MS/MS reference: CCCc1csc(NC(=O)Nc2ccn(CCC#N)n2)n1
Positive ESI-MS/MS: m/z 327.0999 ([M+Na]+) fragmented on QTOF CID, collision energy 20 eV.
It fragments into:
149.060 17
149.065 5
159.065 23 C6H8N4Na+
165.045 12 C6H10N2NaS+
165.052 4
185.044 100 C7H6N4NaO+
238.098 8
254.087 4
327.100 6 C13H16N6NaOS+
